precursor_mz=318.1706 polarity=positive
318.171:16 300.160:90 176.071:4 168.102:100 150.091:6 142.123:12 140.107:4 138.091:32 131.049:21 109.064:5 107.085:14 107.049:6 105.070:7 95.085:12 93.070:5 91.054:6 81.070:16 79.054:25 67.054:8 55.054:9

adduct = [M+H]+
neutral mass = 317.1627
candidate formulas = C11H23N7O2S (-0.2 ppm), C18H23NO4 (+1.9 ppm), C19H19N5 (-2.3 ppm), C16H28FNS2 (-4.4 ppm), C13H24ClN5O2 (+4.6 ppm); 13 CHNOPSFCl formulas within 5 ppm
formula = C18H23NO4
precursor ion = C18H24NO4+
fragments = 300.160 C18H22NO3+; 168.102 C9H14NO2+; 138.091 C8H12NO+; 131.049 C9H7O+; 79.054 C6H7+
smiles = C1COCCC12CCN(C(=O)CC(C(=O)O)c1ccccc1)C2
instrument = Orbitrap ID-X
collision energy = NCE 20/30/60 merged
